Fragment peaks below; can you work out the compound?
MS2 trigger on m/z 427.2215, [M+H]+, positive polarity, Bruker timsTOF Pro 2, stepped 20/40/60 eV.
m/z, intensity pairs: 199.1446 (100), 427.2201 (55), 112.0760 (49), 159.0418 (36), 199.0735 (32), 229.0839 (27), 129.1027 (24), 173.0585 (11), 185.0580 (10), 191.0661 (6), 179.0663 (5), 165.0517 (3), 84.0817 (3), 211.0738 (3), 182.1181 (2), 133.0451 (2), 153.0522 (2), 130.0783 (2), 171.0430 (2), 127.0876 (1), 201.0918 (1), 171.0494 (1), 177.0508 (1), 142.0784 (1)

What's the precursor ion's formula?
C22H30F3N2O3+
Give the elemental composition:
C22H29F3N2O3
Annotation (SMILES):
CC(C)C(=O)N1CCC(C(=O)NC2(c3cccc(C(F)(F)F)c3)CCOCC2)CC1
